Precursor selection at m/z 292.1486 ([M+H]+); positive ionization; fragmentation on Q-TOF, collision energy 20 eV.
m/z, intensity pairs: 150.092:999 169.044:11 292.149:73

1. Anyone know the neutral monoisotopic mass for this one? 291.1405
2. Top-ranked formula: C15H21N3OS
3. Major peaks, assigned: 150.092 C9H12NO+
4. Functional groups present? amide, thiazole
5. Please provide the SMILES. CCc1nc(NC(=O)c2cc(C)n(CC)c2C)sc1C
